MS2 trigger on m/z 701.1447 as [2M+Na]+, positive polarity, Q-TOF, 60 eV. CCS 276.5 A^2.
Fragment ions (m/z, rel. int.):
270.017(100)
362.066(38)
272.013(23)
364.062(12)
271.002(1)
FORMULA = C18H14ClN3O2
FRAGMENTS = 362.066 C18H14ClN3NaO2+
